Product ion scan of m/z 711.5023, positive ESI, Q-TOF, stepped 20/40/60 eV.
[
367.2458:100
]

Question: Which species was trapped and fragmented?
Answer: [2M+Na]+
Question: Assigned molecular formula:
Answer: C20H32N4O
Question: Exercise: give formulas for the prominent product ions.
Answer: 367.2458 C20H32N4NaO+
